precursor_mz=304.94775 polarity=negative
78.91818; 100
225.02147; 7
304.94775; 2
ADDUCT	[M-H]-
FORMULA	C13H8BrClN2
PRECURSOR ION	C13H7BrClN2-
SMILES	Clc1ccc2nc(-c3cccc(Br)c3)[nH]c2c1
INSTRUMENT	Orbitrap ID-X
COLLISION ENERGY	60% (normalized)
